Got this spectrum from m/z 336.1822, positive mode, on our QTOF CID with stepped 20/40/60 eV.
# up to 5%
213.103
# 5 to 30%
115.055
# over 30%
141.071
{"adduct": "[M+H]+", "neutral_mass": "335.1746", "formula": "C19H21N5O", "precursor_ion": "C19H22N5O+", "smiles": "O=C(Cn1cnnn1)N(Cc1cccc2ccccc12)C1CCCC1"}
